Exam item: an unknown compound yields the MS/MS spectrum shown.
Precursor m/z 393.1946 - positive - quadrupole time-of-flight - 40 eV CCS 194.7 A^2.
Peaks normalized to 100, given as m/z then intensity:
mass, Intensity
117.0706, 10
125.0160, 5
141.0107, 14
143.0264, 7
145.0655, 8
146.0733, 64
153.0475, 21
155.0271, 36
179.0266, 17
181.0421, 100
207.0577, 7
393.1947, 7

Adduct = [M+H]+
Neutral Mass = 392.1867
Precursor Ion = C21H30ClN2O3+
Fragments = 207.0577 C12H12ClO+, 181.0421 C10H10ClO+, 179.0266 C10H8ClO+, 155.0271 C8H8ClO+, 153.0475 C9H10Cl+, 145.0655 C10H9O+, 143.0264 C7H8ClO+, 141.0107 C7H6ClO+
Diagnostic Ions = 125.0160 = chlorobenzyl
Formula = C21H29ClN2O3
Groups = amide; tertiary amine; benzene ring; piperidine; aryl chloride
Smiles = O=C(NC1CCN(Cc2cc(Cl)ccc2OCC2CCCO2)CC1)C1CC1
Name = N-[1-({5-chloro-2-[(oxolan-2-yl)methoxy]phenyl}methyl)piperidin-4-yl]cyclopropanecarboxamide
